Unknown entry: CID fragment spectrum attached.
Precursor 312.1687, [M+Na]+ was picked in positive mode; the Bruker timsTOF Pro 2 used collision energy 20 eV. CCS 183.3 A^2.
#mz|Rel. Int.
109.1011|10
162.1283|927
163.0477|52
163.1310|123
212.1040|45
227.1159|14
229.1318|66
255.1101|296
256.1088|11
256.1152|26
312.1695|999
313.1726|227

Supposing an [M+Na]+ ion, M works out to 312.1687 - 22.9892 = 289.1795 Da.
8 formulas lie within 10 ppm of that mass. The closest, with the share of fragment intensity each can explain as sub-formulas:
C16H23N3O2 +1.6 ppm, 87%
C13H24FN3O3 -2.4 ppm, 66%
C11H23F4N3O +6.1 ppm, 79%
C9H20FN9O +6.9 ppm, 65%
Of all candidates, C16H23N3O2 explains the product ions best (+1.6 ppm, RDBE 7).
The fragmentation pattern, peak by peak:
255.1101 C13H16N2NaO2+, loss of C3H7N
229.1318 C12H18N2NaO+, loss of C4H5NO
212.1040 C12H15NNaO+, loss of C4H8N2O
163.0477 C6H8N2NaO2+, loss of C10H15N
162.1283 C11H16N+, loss of C5H7N2NaO2
The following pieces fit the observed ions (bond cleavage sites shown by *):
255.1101 *C(=O)NC(=O)CN(CC)c1cc(C)ccc1C
229.1318 *NC(=O)CN(CC)c1cc(C)ccc1C
212.1040 *C(=O)CN(CC)c1cc(C)ccc1C
163.0477 *CC(=O)NC(=O)NCC=C
Match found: C16H23N3O2 / C=CCNC(=O)NC(=O)CN(CC)c1cc(C)ccc1C
